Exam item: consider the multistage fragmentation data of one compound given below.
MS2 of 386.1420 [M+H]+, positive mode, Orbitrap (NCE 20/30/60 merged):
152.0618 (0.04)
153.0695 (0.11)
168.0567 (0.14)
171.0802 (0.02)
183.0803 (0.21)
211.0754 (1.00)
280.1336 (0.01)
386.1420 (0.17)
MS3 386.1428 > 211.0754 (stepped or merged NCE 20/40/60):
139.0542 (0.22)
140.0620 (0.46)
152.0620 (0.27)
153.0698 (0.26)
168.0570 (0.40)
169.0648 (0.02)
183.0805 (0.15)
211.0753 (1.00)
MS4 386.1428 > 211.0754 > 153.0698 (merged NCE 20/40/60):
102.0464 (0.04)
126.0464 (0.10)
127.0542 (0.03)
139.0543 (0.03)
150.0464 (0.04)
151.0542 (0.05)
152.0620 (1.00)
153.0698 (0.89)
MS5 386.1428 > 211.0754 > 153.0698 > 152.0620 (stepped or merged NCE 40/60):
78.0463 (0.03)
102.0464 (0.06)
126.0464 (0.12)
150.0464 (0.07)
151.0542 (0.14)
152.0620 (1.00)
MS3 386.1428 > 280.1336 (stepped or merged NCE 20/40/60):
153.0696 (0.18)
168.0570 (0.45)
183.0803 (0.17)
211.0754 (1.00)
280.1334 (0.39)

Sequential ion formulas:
C21H24NO4S+ -(C7H13NO2S)-> C14H11O2+ -(C2H2O2)-> C12H9+ -(H)-> C12H8+
C21H24NO4S+ -(C3H6O2S)-> C18H18NO2+
Chemical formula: C21H23NO4S. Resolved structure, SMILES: C1(SCC(=O)OC)CCN(C(=O)c2ccc(-c3cccc(OC)c3)cc2)C1.
